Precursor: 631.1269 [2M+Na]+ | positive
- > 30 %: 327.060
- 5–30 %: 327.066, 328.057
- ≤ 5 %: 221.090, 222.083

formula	C15H13FN2O2S
instrument	Bruker timsTOF Pro 2
collision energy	20 eV
ccs	235.3
